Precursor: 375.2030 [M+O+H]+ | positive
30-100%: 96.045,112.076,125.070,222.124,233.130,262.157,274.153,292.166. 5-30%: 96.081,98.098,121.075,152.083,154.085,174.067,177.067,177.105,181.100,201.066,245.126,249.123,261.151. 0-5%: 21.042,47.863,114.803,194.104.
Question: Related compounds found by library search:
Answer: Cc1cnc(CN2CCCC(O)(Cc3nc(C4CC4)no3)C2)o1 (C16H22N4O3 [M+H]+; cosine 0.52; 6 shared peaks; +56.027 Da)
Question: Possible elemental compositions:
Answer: C19H26N4O3 (+0.9 ppm), C16H33ClF2N2S (-3.6 ppm), C19H29ClF2N2 (+5.8 ppm), C14H32F2N4S2 (-7.9 ppm); 45 CHNOPSFCl formulas within 10 ppm
Question: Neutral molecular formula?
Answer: C19H26N4O3
Question: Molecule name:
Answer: 1-[(5-methyl-1,3-oxazol-2-yl)methyl]-4-[5-(piperidine-1-carbonyl)-1,3-oxazol-2-yl]piperidine
Question: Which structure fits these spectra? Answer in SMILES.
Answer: Cc1cnc(CN2CCC(c3ncc(C(=O)N4CCCCC4)o3)CC2)o1
Question: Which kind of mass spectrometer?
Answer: Bruker timsTOF Pro 2
Question: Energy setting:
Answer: 40 eV
Question: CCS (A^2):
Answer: 193.4
